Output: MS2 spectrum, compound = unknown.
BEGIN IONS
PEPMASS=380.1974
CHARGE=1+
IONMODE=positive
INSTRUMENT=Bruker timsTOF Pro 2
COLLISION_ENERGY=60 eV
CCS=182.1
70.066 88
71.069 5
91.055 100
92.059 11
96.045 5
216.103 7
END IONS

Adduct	[M+H]+
Formula	C22H25N3O3
Groups	amide; benzene ring; pyridine; pyrrolidine
Smiles	O=C(C1CCCN1C(=O)Cc1ccccc1)N1CCC(Oc2ccccn2)C1
